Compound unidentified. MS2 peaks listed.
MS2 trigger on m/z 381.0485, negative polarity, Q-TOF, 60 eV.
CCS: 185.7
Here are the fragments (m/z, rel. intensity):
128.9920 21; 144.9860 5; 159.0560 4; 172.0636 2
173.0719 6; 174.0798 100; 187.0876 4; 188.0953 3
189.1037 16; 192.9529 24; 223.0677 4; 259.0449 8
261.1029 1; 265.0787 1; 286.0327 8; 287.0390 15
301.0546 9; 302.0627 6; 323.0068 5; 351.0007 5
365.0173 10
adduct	[M-H]-
formula	C17H16ClFN2O3S
smiles	CC1CC(=O)N(C)c2ccc(NS(=O)(=O)c3cc(F)cc(Cl)c3)cc21
name	3-chloro-N-(1,4-dimethyl-2-oxo-1,2,3,4-tetrahydroquinolin-6-yl)-5-fluorobenzene-1-sulfonamide
